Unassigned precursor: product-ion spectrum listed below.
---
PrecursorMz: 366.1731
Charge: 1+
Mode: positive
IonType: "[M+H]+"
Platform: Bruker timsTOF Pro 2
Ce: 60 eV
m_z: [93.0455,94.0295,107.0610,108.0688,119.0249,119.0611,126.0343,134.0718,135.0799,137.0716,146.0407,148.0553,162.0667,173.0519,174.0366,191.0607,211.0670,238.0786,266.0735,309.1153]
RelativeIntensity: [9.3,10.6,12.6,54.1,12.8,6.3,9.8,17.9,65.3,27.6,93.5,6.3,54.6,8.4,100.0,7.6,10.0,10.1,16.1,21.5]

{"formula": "C20H20FN5O", "groups": "amide, tertiary amine, aniline nitrogen, benzene ring, pyridine, piperazine, aryl fluoride", "smiles": "CN1CCN(c2ccc(NC(=O)c3cc(F)c4ncccc4c3)cn2)CC1"}
